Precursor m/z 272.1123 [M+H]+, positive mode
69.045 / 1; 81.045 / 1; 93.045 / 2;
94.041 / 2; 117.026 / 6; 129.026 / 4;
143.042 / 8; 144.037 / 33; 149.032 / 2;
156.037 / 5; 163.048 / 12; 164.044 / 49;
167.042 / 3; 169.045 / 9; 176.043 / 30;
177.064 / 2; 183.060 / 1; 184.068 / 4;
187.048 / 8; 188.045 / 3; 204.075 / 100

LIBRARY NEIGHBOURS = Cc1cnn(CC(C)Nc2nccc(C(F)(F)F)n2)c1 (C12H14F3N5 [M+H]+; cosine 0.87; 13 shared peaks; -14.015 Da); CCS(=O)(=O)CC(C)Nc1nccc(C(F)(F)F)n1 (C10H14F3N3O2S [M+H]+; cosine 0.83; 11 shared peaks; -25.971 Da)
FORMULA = C11H12F3N5
FRAGMENTS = 204.075 C8H9F3N3+; 176.043 C6H5F3N3+; 169.045 C7H5F2N3+; 164.044 C5H5F3N3+; 144.037 C5H4F2N3+
SMILES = CC(Cn1cccn1)Nc1nccc(C(F)(F)F)n1
INSTRUMENT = Bruker timsTOF Pro 2
COLLISION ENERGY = 40 eV
CCS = 149.4
